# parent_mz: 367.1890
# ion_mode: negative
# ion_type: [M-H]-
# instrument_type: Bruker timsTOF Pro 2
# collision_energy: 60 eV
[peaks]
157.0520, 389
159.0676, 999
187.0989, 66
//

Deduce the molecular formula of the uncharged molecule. C19H24N6O2
Canonical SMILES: CCCc1noc(CCCC(=O)Nc2ccc3nnc(C4CCC4)n3c2)n1
